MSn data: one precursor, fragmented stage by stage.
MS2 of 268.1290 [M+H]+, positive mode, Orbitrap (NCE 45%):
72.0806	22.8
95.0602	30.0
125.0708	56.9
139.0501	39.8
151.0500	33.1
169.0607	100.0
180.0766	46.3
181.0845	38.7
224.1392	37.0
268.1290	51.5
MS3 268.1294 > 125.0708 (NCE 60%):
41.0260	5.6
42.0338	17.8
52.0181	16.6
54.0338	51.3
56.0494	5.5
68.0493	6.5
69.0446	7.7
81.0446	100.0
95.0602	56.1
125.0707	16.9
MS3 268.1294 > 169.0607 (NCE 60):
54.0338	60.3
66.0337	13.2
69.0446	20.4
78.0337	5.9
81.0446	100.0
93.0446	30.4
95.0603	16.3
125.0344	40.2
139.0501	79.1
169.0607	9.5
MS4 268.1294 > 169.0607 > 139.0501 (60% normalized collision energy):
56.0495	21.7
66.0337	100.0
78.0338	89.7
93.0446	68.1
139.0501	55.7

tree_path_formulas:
C12H18N3O4+ -(C6H9NO3)-> C6H9N2O+
Suggest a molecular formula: C12H17N3O4. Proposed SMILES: CCCN(CC(=O)O)C(=O)c1cnc2n1CCOC2.
